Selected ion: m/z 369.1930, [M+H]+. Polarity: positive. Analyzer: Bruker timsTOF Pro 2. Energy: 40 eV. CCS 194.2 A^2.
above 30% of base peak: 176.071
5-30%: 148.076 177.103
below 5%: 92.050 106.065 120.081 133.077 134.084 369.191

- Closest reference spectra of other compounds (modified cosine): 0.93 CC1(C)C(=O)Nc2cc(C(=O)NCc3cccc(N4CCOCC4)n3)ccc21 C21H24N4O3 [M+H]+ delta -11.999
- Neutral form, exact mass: 368.1848
- Based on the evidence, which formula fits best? C20H24N4O3
- Peak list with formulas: 177.103 C10H13N2O+; 176.071 C10H10NO2+; 148.076 C9H10NO+; 133.077 C8H9N2+; 120.081 C8H10N+; 92.050 C6H6N+
- Unsaturation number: 11
- Annotated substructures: amide; benzene ring; pyridine; morpholine
- Compound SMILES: N(Cc1cccc(N2CCOCC2)n1)C(=O)c1cccc(NC(=O)CC)c1
